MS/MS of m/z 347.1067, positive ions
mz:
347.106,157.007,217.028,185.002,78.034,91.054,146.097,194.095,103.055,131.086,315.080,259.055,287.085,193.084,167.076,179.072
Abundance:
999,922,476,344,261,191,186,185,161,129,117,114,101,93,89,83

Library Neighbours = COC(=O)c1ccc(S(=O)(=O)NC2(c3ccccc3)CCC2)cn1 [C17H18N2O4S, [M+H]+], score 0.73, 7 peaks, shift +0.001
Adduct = [M+H]+
Neutral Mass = 346.0987
Formula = C17H18N2O4S
Rdbe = 10
Smiles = C1CC1(CNS(=O)(=O)c1ccc(C(=O)OC)nc1)c1ccccc1
Instrument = Bruker timsTOF Pro 2
Collision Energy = 20/40/60 eV combined
Ccs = 173.2
